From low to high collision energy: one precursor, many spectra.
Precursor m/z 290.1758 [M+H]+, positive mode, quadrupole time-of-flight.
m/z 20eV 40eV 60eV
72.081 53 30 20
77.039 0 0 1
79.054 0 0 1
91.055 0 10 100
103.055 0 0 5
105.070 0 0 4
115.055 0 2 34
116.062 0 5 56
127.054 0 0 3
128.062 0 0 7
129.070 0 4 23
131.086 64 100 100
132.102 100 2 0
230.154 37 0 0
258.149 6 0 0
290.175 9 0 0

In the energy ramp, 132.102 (C6H14NO2+) starts as the base peak and 131.086 (C10H11+) ends as it.
- Assign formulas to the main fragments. 230.154 C15H20NO+; 132.102 C6H14NO2+; 131.086 C10H11+; 129.070 C10H9+; 116.062 C9H8+; 115.055 C9H7+; 91.055 C7H7+; 72.081 C4H10N+
- From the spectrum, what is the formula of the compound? C17H23NO3
- Elucidated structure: COC(=O)C(NC(=O)Cc1ccc2c(c1)CCC2)C(C)C
